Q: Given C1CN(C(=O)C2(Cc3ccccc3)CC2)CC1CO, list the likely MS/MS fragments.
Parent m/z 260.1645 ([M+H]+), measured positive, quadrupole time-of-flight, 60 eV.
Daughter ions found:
82.0653 4
91.0548 100
103.0545 7
115.0545 23
116.0621 18
117.0697 4
128.0623 7
129.0700 5
